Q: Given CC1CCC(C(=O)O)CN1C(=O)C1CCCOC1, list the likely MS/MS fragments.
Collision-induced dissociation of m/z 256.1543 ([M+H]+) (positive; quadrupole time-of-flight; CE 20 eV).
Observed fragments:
ion 85.065: 7 C5H9O+
ion 113.062: 4 C6H9O2+
ion 126.093: 11 C7H12NO+
ion 144.102: 100 C7H14NO2+
ion 238.141: 6
ion 256.154: 88 C13H22NO4+
Collision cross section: 155.8
